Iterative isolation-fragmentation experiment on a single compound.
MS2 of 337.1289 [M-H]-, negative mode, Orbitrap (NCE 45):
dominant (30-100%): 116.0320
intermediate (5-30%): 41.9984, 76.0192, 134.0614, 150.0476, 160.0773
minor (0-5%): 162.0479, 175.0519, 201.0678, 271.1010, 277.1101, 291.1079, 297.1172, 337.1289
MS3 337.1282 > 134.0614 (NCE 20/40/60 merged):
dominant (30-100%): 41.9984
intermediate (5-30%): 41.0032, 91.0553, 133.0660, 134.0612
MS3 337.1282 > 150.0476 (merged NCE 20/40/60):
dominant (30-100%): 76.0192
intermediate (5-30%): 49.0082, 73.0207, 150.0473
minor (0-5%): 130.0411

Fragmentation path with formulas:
C16H16F3N4O- -(C8H8F3N3)-> C8H8NO-
C16H16F3N4O- -(C9H11F2NO)-> C7H5FN3-
formula: C16H17F3N4O
name: 3-methyl-N-{[7-(trifluoromethyl)-5H,6H,7H,8H-[1,2,4]triazolo[4,3-a]pyridin-3-yl]methyl}benzamide
smiles: Cc1cccc(C(=O)NCc2nnc3n2CCC(C(F)(F)F)C3)c1
